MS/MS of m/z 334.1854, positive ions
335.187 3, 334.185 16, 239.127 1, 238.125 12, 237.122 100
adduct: [M+H]+
neutral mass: 333.1776
candidate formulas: C14H22F3N5O (+1.4 ppm), C12H27N7S2 (+3.6 ppm), C13H27ClF3N3O (-4.1 ppm), C17H21F2N5 (+4.9 ppm); 24 CHNOPSFCl formulas within 10 ppm
formula: C14H22F3N5O
smiles: CCc1nncn1CCNC(=O)NC1CCCC(C(F)(F)F)C1
instrument: Bruker timsTOF Pro 2
collision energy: 20 eV
ccs: 173.9
